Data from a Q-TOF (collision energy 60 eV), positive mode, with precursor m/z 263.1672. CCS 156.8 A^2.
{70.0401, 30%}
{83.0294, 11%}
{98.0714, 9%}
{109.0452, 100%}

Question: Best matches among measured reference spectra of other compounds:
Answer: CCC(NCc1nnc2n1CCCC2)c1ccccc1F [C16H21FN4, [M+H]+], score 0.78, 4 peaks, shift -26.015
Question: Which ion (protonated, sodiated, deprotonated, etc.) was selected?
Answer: [M+H]+
Question: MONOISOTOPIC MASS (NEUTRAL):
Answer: 262.1594
Question: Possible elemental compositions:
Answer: C13H26O3S (-1.3 ppm), C14H19FN4 (+2.1 ppm), C13H23FO4 (+7.2 ppm), C9H22N6OS (+8.9 ppm); 6 CHNOPSFCl formulas within 10 ppm
Question: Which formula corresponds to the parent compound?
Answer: C14H19FN4
Question: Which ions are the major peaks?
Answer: 109.0452 C7H6F+; 98.0714 C4H8N3+; 70.0401 C2H4N3+
Question: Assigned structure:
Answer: CCn1cnnc1CNC(C)Cc1ccc(F)cc1
